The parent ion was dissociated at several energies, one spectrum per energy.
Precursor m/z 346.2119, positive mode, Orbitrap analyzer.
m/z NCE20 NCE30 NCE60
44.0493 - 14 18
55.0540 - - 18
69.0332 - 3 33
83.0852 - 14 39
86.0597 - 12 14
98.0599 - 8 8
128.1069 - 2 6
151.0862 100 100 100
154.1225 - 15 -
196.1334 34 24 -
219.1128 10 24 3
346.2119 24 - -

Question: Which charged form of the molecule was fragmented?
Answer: [M+H]+
Question: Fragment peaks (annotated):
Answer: 219.1128 C12H15N2O2+, 196.1334 C11H18NO2+, 154.1225 C9H16NO+, 151.0862 C8H11N2O+, 86.0597 C4H8NO+, 83.0852 C6H11+, 69.0332 C4H5O+, 55.0540 C4H7+
Question: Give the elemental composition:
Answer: C19H27N3O3
Question: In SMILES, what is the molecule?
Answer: Cc1cnc2c(c1)N(C(=O)CC(C)NC(=O)C1CCCCC1)CCO2
